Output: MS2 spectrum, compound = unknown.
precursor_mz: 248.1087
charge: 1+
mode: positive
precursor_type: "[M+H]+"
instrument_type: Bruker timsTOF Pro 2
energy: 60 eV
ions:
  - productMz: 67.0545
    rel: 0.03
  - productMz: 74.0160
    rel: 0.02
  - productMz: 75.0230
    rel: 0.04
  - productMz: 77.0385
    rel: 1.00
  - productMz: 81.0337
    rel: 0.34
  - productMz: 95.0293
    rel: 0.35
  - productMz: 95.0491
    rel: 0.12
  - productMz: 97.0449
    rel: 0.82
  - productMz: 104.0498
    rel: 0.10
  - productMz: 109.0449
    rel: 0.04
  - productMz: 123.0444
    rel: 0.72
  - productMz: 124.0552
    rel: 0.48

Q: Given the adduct [M+H]+, what is the neutral mass? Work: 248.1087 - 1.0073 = 247.1014 Da.
formula_candidates=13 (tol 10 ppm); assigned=C14H14FNO2; error=+2.3 ppm; rdbe=8
Going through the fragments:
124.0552 C7H7FN+, loss of C7H8O2
123.0444 C7H7O2+, loss of C7H8FN
104.0498 C7H6N+, loss of C7H9FO2
97.0449 C6H6F+, loss of C8H9NO2
95.0491 C6H7O+, loss of C8H8FNO
95.0293 C6H4F+, loss of C8H11NO2
81.0337 C5H5O+, loss of C9H10FNO
77.0385 C6H5+, loss of C8H10FNO2; phenyl
75.0230 C6H3+, loss of C8H12FNO2
The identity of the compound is Cc1ccc(NC(=O)c2cc(C)oc2C)c(F)c1, formula C14H14FNO2.
